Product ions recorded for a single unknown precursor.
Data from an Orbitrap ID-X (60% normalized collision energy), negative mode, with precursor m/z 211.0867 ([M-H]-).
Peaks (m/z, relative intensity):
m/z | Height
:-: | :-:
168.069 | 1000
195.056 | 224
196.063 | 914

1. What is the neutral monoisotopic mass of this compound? 212.0950
2. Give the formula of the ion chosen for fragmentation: C13H11N2O-
3. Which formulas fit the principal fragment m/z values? 196.063 C12H8N2O-; 195.056 C12H7N2O-; 168.069 C11H8N2-
4. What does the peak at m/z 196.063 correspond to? C12H8N2O-
5. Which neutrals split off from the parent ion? CH3 (a methyl radical) to 196.063
6. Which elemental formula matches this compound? C13H12N2O
7. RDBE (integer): 9
8. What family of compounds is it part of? Alkaloids and derivatives > Harmala alkaloids
9. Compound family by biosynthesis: Alkaloids; Tryptophan alkaloids
10. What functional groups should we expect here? methoxy; benzene ring; pyridine; indole
11. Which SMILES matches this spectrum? COc1ccc2c(c1)[nH]c1c(C)nccc12
12. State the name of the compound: Harmine
